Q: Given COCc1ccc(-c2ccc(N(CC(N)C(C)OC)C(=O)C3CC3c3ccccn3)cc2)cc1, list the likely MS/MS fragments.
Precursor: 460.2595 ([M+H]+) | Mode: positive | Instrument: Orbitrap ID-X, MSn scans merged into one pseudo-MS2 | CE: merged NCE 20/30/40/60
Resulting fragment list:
mass INTENSITY
247.1444 100
226.1229 19
146.0600 40
145.0760 20
118.0651 68
117.0573 26
91.0542 16
59.0491 13
